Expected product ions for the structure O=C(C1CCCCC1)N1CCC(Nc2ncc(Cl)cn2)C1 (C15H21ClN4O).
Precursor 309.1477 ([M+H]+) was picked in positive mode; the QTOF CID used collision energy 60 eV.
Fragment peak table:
ABUNDANT, >30%: m/z 70.066 83.086 130.017 154.017
LESS ABUNDANT, 5-30%: m/z 68.050 108.056 112.991 142.017 167.024 170.048 171.044 182.049
